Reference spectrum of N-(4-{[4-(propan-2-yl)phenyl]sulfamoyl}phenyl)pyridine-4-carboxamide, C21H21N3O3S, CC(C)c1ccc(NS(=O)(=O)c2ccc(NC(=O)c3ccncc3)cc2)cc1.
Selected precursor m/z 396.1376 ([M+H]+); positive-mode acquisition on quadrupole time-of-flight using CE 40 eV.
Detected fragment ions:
- Dominant: 120.0816 [C8H10N+] 198.0793 [C12H10N2O+]
- Intermediate: 93.0578 [C6H7N+] 106.0293 [C6H4NO+] 134.0971 [C9H12N+] 135.1050 [C9H13N+] 197.0716 [C12H9N2O+]
- Minor: 107.0863 [C8H11+] 119.0739 [C8H9N+] 169.0774 [C11H9N2+] 261.0337
CCS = 192.4
